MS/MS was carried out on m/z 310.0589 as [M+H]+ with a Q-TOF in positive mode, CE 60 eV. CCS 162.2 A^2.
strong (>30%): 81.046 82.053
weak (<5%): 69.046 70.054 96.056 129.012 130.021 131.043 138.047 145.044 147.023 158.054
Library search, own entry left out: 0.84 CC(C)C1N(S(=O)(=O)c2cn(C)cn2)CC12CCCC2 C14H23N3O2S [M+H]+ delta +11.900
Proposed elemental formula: C9H10F3N5O2S
Compute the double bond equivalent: 6
What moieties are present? sulfonamide, pyrazole, trifluoromethyl
Canonical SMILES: Cn1cc(S(=O)(=O)Nc2cn(C)nc2C(F)(F)F)cn1
